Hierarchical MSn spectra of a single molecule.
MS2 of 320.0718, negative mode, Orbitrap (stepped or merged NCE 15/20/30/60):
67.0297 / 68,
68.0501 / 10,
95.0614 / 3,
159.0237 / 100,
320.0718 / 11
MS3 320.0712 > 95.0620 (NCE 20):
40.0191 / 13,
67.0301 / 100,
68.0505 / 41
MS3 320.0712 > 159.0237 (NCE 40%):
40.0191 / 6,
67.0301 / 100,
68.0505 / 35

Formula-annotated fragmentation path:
C14H14N3O4S- -(C9H7NO4S)-> C5H7N2-
adduct	[M-H]-
formula	C14H15N3O4S
smiles	CCn1nccc1S(=O)(=O)N1c2ccccc2CC1C(=O)O
